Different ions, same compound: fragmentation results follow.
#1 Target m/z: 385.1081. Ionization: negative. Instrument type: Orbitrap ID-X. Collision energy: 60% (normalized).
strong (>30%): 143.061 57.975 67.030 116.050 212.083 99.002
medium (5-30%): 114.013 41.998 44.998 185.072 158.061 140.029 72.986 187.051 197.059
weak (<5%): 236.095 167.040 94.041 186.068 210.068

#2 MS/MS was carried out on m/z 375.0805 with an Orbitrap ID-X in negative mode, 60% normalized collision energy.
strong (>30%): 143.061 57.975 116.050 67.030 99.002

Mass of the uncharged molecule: 340.1099 from 385.1081 as [M+HCOO]-; 340.1111 from 375.0805 as [M+Cl]-.
FORMULA: C16H16N6OS
FRAGMENTS: from the [M+Cl]- precursor, 99.002 C3H3N2S-; 67.030 C3H3N2-
SMILES: Cc1nnc(N2CC(NC(=O)c3cccc(-n4cccn4)c3)C2)s1
